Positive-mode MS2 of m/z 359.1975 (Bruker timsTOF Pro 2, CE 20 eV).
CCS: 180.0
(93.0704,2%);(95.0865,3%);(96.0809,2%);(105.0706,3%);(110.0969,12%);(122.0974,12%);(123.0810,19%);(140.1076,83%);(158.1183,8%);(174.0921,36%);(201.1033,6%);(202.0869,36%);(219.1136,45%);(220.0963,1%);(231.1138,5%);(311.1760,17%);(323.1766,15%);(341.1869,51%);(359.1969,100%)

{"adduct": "[M+H]+", "formula": "C20H26N2O4", "precursor_ion": "C20H27N2O4+", "fragments": "341.1869 C20H25N2O3+, 219.1136 C12H15N2O2+, 202.0869 C12H12NO2+, 174.0921 C11H12NO+, 140.1076 C8H14NO+", "rdbe": "9", "groups": "amide, lactam, alcohol, benzene ring", "smiles": "O=C(Cc1ccc(N2CCCC2=O)cc1)NC1CC(O)C12CCOCC2"}
